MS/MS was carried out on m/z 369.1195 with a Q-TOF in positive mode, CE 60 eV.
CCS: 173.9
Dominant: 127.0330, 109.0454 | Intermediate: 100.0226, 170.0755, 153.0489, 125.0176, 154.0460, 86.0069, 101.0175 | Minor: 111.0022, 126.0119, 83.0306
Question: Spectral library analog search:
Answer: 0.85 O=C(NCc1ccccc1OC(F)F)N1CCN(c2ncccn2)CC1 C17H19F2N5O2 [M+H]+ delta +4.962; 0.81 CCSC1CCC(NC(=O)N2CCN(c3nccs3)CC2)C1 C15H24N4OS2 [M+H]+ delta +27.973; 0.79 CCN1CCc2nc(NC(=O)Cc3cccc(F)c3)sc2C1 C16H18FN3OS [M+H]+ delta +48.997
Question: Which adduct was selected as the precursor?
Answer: [M+H]+
Question: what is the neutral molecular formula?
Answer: C16H18F2N4O2S
Question: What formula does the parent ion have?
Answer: C16H19F2N4O2S+
Question: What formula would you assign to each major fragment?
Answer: 154.0460 C8H6F2N+; 127.0330 C5H7N2S+
Question: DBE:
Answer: 9
Question: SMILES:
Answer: O=C(NCc1ccccc1OC(F)F)N1CCN(c2nccs2)CC1
